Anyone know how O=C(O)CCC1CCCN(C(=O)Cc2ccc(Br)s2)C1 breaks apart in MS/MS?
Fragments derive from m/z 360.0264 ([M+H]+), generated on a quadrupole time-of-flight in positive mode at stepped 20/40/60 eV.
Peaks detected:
Tall [30-100%]: 96.082 [C6H10N+]	140.108 [C8H14NO+]	174.922 [C5H4BrS+] | Medium [5-30%]: 158.117 [C8H16NO2+]	360.027 [C14H19BrNO3S+] | Short [0-5%]: 95.086 [C7H11+]	96.004 [C5H4S+]
CCS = 172.2
